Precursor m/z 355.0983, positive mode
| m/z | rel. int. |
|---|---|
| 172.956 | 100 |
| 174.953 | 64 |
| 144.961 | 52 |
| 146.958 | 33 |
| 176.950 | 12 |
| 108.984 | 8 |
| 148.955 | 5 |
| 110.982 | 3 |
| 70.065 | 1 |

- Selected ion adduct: [M+H]+
- Monoisotopic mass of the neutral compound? 354.0902
- What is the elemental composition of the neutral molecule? C17H20Cl2N2O2
- Parent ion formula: C17H21Cl2N2O2+
- Assign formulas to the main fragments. 172.956 C7H3Cl2O+; 144.961 C6H3Cl2+; 108.984 C6H2Cl+
- What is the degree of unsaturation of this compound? 8
- Substructures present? amide; benzene ring; pyrrolidine; aryl chloride
- Output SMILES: O=C(NC1CCCC1)C1CCCN1C(=O)c1cc(Cl)ccc1Cl
- Instrument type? Bruker timsTOF Pro 2
- Energy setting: 60 eV
- Collision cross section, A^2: 183.9
